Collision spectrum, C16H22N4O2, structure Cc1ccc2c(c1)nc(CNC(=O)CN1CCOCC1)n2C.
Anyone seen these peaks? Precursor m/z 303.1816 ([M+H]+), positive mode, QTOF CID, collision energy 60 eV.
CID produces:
70.066[11][C4H8N+]  100.076[100][C5H10NO+]  106.065[25]  117.058[20]  144.068[12][C9H8N2+]  147.092[43][C9H11N2+]  159.092[65][C10H11N2+]  174.104[21][C10H12N3+]
